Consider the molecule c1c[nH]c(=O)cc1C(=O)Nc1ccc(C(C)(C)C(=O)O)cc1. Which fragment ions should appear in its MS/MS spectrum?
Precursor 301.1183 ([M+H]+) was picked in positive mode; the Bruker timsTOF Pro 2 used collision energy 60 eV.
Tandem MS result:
66.034, 15; 77.026, 21; 78.034, 21; 94.029, 70; 95.037, 100;
106.065, 39; 107.050, 44; 115.055, 12; 118.066, 18; 119.073, 13;
122.024, 24; 134.097, 28
Collision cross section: 165.8
